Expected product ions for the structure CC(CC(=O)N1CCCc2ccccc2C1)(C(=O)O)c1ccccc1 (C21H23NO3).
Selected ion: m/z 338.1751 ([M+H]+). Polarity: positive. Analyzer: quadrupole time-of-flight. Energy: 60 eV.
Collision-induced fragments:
mz 77.039 I 10,
mz 79.055 I 7,
mz 91.055 I 8,
mz 103.055 I 12,
mz 105.070 I 100,
mz 115.056 I 2,
mz 116.062 I 4,
mz 117.070 I 2,
mz 129.070 I 4,
mz 131.086 I 17,
mz 146.096 I 2
Collision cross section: 173.6
